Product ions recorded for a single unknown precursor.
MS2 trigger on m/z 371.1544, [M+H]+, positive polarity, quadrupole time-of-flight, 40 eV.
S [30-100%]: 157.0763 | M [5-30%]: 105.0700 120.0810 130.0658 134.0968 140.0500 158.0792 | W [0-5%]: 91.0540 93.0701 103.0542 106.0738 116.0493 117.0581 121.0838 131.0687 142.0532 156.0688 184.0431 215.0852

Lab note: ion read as [M+H]+, so M = 371.1544 - 1.0073 = 370.1471 Da.
Neutral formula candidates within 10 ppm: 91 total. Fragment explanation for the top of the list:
C19H19F5N2 +0.8 ppm, 99%
C16H23FN4O3S -1.0 ppm, 100%
C14H17F3N8O -1.7 ppm, 100%
C19H22N4O2S +2.1 ppm, 100%
C11H18N10O5 +2.6 ppm, 100%
Fragment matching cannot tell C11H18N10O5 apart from C19H22N4O2S; the correct formula is C19H22N4O2S (+2.1 ppm, RDBE 11).
Explaining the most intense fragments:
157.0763 C10H9N2+, loss of C9H14N2O2S
134.0968 C9H12N+, loss of C10H11N3O2S
130.0658 C9H8N+, loss of C10H15N3O2S
120.0810 C8H10N+, loss of C11H13N3O2S
105.0700 C8H9+, loss of C11H14N4O2S
Substructure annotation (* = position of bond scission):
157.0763 *Cc1c[nH]nc1-c1ccccc1
134.0968 *CNCc1ccccc1C*
130.0658 *CNCc1ccccc1C*
105.0700 *Cc1ccccc1C*
Structure: CNS(=O)(=O)Cc1ccccc1CNCc1c[nH]nc1-c1ccccc1 (C19H22N4O2S).
